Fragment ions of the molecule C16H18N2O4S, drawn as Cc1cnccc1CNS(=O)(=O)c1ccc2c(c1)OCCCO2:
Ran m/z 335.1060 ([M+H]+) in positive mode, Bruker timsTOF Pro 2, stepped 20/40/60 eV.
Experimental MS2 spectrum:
BIG PEAKS, >30%: 94.066 [C6H8N+] / 121.077 [C7H9N2+] / 335.107 [C16H19N2O4S+]
MID-SIZE PEAKS, 5-30%: 93.058 [C6H7N+]
SMALL PEAKS, <5%: 104.050 [C7H6N+] / 119.061 [C7H7N2+] / 247.144
